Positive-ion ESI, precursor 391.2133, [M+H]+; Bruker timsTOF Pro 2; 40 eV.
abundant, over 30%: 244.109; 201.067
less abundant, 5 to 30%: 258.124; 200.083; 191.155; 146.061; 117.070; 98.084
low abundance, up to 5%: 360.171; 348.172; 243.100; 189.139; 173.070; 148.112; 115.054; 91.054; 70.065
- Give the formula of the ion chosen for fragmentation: C23H27N4O2+
- Which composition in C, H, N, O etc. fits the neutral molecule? C23H26N4O2
- Putative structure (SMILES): COc1ccc(-c2cc(C(=O)N3CCN(C)CC3Cc3ccccc3)[nH]n2)cc1
- Compound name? 2-benzyl-1-[3-(4-methoxyphenyl)-1H-pyrazole-5-carbonyl]-4-methylpiperazine
